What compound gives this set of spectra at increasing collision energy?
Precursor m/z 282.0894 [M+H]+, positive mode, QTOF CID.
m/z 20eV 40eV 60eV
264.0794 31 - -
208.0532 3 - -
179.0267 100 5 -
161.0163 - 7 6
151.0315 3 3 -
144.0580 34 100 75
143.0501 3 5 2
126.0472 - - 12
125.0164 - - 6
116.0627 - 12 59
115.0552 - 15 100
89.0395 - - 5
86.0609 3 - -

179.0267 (C10H8ClO+) dominates at low energy and 115.0552 (C9H7+) at high energy.
- Major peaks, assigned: 264.0794 C14H15ClNO2+; 179.0267 C10H8ClO+; 126.0472 C10H6+; 116.0627 C9H8+; 115.0552 C9H7+
- Determine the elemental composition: C14H16ClNO3
- Resolved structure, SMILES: CC(CNC(=O)C1CC1c1ccccc1Cl)C(=O)O
